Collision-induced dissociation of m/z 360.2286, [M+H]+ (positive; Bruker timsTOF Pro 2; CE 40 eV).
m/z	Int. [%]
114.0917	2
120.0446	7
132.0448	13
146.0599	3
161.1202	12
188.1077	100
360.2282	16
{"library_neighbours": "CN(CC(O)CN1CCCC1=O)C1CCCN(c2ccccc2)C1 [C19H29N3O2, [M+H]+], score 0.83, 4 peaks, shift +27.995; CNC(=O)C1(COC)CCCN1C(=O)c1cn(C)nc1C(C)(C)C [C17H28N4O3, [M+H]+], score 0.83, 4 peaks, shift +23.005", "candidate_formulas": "C11H31FN7O3P (+0.9 ppm), C20H29N3O3 (+1.2 ppm), C15H32F3N3OS (-1.4 ppm), C10H30FN9O2S (-3.9 ppm), C15H29F4N3O2 (+4.8 ppm); 29 CHNOPSFCl formulas within 10 ppm", "formula": "C20H29N3O3", "fragments": "188.1077 C12H14NO+; 161.1202 C11H15N+; 132.0448 C8H6NO+; 120.0446 C7H6NO+", "groups": "amide; methoxy; aniline nitrogen; benzene ring; piperidine; pyrrolidine", "smiles": "CNC(=O)C1(COC)CCCN1C(=O)c1ccc(N2CCCCC2)cc1"}
